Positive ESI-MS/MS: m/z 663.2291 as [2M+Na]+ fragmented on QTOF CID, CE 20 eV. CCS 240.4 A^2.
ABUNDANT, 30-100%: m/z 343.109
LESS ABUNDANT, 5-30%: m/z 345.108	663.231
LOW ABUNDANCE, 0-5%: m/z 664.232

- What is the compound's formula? C16H20N2O3S
